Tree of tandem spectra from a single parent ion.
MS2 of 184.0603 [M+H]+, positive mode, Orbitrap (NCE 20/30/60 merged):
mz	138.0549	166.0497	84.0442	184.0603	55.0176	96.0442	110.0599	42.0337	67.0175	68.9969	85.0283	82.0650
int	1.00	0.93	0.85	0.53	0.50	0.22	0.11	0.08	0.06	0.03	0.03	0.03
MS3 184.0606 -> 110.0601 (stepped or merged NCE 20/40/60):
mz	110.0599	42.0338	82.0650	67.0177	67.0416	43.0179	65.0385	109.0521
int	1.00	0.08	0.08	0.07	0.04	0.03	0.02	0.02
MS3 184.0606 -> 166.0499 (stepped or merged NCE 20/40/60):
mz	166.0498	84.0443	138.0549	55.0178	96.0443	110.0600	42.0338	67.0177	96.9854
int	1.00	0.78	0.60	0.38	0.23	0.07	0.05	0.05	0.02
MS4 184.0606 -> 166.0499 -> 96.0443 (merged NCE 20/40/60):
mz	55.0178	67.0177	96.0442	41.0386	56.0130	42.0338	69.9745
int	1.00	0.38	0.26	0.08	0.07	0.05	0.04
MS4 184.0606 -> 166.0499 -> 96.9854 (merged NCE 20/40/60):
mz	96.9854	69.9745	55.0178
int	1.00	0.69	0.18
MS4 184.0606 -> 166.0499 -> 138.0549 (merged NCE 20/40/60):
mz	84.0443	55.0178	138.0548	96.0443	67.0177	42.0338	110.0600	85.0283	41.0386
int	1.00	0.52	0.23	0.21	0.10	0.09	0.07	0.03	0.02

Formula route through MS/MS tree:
C8H10NO4+ -(C2H2O3)-> C6H8NO+
C8H10NO4+ -(H2O)-> C8H8NO3+ -(C3H2O2)-> C5H6NO+
C8H10NO4+ -(H2O)-> C8H8NO3+ -(CO)-> C7H8NO2+
{"formula": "C8H9NO4", "smiles": "Cc1cc(O)cc(=O)n1CC(=O)O"}
